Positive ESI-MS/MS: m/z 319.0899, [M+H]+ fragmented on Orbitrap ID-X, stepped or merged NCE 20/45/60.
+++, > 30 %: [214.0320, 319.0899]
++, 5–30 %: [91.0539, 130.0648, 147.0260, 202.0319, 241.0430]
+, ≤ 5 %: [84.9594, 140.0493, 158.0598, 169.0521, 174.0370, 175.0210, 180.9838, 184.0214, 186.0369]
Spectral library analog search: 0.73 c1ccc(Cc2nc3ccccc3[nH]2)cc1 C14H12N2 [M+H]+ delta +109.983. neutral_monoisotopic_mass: 318.0827. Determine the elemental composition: C19H14N2OS. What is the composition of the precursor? C19H15N2OS+. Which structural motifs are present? benzene ring, thiophene, pyrimidine. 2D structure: O=c1[nH]c(Cc2ccccc2)nc2scc(-c3ccccc3)c12.
